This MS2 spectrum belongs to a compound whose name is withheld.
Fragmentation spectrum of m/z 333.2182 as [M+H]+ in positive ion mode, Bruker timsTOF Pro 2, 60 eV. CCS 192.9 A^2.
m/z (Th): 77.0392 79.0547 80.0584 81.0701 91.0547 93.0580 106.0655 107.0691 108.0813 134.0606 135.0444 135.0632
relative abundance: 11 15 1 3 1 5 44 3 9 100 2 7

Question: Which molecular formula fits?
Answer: C19H28N2O3
Question: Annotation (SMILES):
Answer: Cc1cc(C(=O)NCCC2(O)CCC2)ccc1NC(=O)CC(C)C
